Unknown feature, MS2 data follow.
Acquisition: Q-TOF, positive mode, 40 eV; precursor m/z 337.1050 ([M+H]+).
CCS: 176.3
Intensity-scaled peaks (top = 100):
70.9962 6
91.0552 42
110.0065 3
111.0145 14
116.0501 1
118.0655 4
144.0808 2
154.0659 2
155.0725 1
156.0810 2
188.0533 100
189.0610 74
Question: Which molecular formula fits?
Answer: C16H20N2O2S2
Question: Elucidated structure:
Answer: CCCNC(=O)CS(=O)Cc1csc(Cc2ccccc2)n1
